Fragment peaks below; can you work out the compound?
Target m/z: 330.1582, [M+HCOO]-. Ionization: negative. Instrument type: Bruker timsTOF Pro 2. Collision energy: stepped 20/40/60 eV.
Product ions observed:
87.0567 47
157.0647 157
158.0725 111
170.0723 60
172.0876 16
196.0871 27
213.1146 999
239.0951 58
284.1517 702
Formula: C15H19N5O
Rdbe: 9
Smiles: CCNC(=O)NC1CCc2nnc(-c3ccccc3)n2C1
